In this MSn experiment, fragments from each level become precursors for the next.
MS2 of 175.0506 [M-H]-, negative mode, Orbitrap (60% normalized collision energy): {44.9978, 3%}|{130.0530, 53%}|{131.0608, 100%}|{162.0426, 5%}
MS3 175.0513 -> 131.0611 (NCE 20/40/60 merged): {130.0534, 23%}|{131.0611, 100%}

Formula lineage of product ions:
C9H7N2O2- -(CO2)-> C8H7N2-
Formula	C9H8N2O2
Smiles	c1(C)nc2ccc(C(=O)O)cc2[nH]1
